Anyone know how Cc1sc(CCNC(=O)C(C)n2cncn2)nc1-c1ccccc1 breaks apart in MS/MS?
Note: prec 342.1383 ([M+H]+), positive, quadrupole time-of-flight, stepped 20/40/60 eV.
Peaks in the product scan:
105.0701:6 115.0546:9 116.0619:6 134.0189:17 147.0268:4 148.0343:5 149.0424:11 189.0610:4 190.0686:4 202.0693:100 204.0665:6 342.1390:47
